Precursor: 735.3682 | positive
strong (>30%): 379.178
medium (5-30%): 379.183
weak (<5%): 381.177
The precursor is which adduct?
[2M+Na]+
Anyone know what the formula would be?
C16H28N4O3S
Which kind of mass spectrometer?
Bruker timsTOF Pro 2
Energy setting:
20 eV
CCS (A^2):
266.5
